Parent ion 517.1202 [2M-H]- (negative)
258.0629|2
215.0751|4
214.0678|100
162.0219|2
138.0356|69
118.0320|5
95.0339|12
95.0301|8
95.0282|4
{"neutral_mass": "259.0645", "formula": "C14H10FNO3", "groups": "carboxylic acid, amide, benzene ring, aryl fluoride", "name": "3-(4-fluorobenzamido)benzoic acid", "smiles": "O=C(O)c1cccc(NC(=O)c2ccc(F)cc2)c1", "instrument": "Bruker timsTOF Pro 2", "collision_energy": "60 eV", "ccs": "223.3"}
